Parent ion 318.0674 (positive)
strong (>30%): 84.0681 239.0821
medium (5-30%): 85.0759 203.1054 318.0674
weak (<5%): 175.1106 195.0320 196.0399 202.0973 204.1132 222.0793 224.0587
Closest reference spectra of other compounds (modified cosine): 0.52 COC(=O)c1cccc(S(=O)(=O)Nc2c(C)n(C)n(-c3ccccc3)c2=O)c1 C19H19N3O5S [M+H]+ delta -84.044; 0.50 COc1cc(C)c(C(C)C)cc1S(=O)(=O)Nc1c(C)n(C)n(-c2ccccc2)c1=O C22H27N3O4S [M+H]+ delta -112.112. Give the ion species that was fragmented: [M+H]+. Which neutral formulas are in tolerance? C12H16ClN3O3S (+0.1 ppm), C9H17ClFN3O4S (-3.5 ppm), C13H8F5N3O (+4.3 ppm); 34 CHNOPSFCl formulas within 5 ppm. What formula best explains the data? C12H16ClN3O3S. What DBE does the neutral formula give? 6. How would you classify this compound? Benzenoids > Benzene and substituted derivatives > Sulfanilides. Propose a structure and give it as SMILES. Cc1c(OCC2=NCCN2)ccc(Cl)c1NS(C)(=O)=O. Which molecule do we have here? Dabuzalgron. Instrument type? Orbitrap ID-X. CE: NCE 30.
